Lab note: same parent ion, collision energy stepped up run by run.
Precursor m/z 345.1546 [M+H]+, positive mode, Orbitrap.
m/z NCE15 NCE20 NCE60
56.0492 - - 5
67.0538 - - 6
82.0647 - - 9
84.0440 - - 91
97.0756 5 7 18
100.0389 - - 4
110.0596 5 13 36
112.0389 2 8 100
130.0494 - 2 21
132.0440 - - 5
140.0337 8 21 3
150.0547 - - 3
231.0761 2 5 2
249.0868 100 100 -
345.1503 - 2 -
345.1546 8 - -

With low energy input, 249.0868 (C12H13N2O4+) is the prominent product ion; with high energy input, 112.0389 (C5H6NO2+) is.
Exercise: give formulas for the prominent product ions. 249.0868 C12H13N2O4+; 140.0337 C6H6NO3+; 112.0389 C5H6NO2+; 110.0596 C6H8NO+; 97.0756 C5H9N2+; 84.0440 C4H6NO+. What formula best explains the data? C17H20N4O4. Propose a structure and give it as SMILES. Cc1cc(C)n(C(CNC(=O)CN2C(=O)CCC2=O)c2ccco2)n1.
